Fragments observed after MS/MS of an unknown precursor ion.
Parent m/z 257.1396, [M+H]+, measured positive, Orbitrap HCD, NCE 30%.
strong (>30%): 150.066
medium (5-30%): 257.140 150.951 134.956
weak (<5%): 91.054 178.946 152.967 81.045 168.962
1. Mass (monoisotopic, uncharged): 256.1324
2. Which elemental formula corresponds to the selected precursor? C14H17N4O+
3. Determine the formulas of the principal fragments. 150.066 C7H8N3O+
4. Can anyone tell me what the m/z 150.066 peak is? C7H8N3O+
5. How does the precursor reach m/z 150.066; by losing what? C7H9N
6. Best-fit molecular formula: C14H16N4O
7. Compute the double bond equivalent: 9
8. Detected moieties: amide; benzene ring; pyrimidine
9. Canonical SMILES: Cc1nc(N)nc(C)c1C(=O)NCc1ccccc1
